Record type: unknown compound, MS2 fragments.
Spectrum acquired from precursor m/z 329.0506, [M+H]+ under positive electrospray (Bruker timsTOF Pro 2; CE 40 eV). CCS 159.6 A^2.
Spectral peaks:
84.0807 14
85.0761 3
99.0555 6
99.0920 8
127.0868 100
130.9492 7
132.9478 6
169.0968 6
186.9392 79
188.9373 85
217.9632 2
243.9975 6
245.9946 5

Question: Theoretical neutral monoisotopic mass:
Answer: 328.0423
Question: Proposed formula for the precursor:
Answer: C13H18BrN2O3+
Question: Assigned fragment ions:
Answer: 186.9392 C6H4BrO2+; 130.9492 C4H4Br+; 127.0868 C6H11N2O+; 99.0920 C5H11N2+; 84.0807 C5H10N+
Question: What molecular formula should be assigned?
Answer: C13H17BrN2O3
Question: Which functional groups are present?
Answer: amide, furan, aryl bromide
Question: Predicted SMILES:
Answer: CC(=O)N1CCCN(C(=O)c2oc(Br)cc2C)CC1
